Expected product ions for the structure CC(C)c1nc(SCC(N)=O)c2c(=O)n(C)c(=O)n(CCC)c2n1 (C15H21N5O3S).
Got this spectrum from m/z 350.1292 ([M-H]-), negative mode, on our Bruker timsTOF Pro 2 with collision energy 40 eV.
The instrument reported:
234.0701 19; 234.0991 58; 249.0440 16 <C10H9N4O2S->; 250.1015 30; 276.1467 100; 277.0767 25 <C12H13N4O2S->; 291.0923 49 <C13H15N4O2S->; 307.1236 28 <C14H19N4O2S->
CCS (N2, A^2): 181.9
